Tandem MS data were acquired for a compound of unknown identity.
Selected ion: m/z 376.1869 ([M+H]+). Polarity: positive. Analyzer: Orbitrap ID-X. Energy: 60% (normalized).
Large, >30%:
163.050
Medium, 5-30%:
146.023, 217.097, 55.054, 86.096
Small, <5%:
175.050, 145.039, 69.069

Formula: C19H25N3O5
Smiles: CCC(C)C(NC(=O)C(C(C)C)n1c(=O)[nH]c2ccccc2c1=O)C(=O)O
Name: EiM07-17671
